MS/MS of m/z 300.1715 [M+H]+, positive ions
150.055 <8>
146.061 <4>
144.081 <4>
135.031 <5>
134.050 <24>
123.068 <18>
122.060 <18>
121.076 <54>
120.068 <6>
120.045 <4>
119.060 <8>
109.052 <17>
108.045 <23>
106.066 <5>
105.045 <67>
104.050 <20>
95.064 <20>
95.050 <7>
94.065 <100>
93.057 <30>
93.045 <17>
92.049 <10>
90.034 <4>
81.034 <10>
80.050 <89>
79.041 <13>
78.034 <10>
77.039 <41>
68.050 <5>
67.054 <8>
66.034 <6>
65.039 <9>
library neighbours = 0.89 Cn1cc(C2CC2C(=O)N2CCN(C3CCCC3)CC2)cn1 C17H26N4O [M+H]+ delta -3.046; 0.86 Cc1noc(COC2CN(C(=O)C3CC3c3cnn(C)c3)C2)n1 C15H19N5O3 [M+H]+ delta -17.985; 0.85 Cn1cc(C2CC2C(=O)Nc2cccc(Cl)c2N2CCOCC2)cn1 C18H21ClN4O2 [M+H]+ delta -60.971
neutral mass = 299.1634
formula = C17H21N3O2
rdbe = 9
smiles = CCOc1ccccc1N(C)C(=O)C1CC1c1cnn(C)c1
instrument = Bruker timsTOF Pro 2
collision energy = 60 eV
ccs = 176.6
